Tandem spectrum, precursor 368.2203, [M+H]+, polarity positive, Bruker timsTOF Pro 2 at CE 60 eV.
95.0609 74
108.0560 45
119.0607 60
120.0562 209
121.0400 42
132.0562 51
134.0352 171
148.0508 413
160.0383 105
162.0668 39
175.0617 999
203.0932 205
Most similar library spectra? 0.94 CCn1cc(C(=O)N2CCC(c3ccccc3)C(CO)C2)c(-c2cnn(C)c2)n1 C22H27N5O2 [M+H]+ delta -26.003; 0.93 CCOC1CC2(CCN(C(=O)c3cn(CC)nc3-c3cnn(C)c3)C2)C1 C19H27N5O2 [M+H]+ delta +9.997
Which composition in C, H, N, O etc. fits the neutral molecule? C19H25N7O
Fragmentation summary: 203.0932 C10H11N4O+, 175.0617 C8H7N4O+, 148.0508 C7H6N3O+, 134.0352 C6H4N3O+, 132.0562 C7H6N3+, 120.0562 C6H6N3+, 119.0607 C7H7N2+, 95.0609 C5H7N2+
Deduced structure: CCn1cc(C(=O)N2CCC(c3c[nH]nc3C)CC2)c(-c2cnn(C)c2)n1
